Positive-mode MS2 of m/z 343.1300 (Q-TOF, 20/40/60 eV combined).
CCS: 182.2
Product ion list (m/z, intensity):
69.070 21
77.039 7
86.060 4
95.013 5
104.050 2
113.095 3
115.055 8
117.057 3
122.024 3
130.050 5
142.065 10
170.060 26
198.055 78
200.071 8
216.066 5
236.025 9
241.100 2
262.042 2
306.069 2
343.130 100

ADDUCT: [M+H]+
NEUTRAL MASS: 342.1216
PRECURSOR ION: C18H19N2O5+
FORMULA: C18H18N2O5
RDBE: 11
SMILES: O=C(O)CC1COCCN1C(=O)c1ccc(Oc2ccccc2)nc1
